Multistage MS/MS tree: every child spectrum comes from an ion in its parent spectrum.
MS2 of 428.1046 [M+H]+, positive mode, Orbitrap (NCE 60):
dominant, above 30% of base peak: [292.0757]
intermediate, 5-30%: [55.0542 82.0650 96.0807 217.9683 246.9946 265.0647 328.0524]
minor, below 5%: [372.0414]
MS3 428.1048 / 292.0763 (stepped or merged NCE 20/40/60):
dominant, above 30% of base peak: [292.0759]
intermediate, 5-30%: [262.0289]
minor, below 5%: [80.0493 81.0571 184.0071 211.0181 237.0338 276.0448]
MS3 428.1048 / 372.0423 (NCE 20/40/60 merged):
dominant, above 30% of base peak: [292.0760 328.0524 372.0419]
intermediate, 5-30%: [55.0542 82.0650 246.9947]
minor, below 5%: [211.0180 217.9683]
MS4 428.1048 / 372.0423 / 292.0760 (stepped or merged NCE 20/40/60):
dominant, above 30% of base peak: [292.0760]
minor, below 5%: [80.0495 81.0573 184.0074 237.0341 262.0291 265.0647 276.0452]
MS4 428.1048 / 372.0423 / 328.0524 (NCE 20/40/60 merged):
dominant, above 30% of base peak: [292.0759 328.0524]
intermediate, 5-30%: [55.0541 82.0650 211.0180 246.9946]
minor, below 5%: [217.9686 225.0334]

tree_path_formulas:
C18H21Cl2FN5O2+, minus C5H9ClO2 gives C13H12ClFN5+
C18H21Cl2FN5O2+, minus C4H8 gives C14H13Cl2FN5O2+, minus CHClO2 gives C13H12ClFN5+
C18H21Cl2FN5O2+, minus C4H8 gives C14H13Cl2FN5O2+, minus CO2 gives C13H13Cl2FN5+
1. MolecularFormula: C18H20Cl2FN5O2
2. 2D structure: CC(C)(C)OC(=O)N1C2CCC1CN(c1nc(Cl)nc3c(F)c(Cl)ncc13)C2
3. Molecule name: TERT-BUTYL 3-(2,7-DICHLORO-8-FLUOROPYRIDO[4,3-D]PYRIMIDIN-4-YL)-3,8-DIAZABICYCLO[3.2.1]OCTANE-8-CARBOXYLATE
